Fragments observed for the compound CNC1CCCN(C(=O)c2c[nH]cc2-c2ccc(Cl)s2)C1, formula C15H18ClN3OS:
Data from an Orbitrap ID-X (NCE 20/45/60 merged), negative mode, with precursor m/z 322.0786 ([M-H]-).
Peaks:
dominant: 322.0786 171.9856 116.9799
intermediate: 143.9907 286.1017
minor: 213.1025 203.0279 174.0011
